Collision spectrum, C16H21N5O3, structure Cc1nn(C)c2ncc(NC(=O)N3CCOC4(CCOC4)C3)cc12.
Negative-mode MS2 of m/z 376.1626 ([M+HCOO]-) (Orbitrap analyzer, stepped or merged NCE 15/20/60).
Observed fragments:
44.9977 ... 2
57.0341 ... 8 = C3H5O-
85.0290 ... 22 = C4H5O2-
142.0868 ... 3 = C7H12NO2-
146.0593 ... 2 = C7H6N4-
161.0827 ... 5 = C8H9N4-
330.1573 ... 100 = C16H20N5O3-
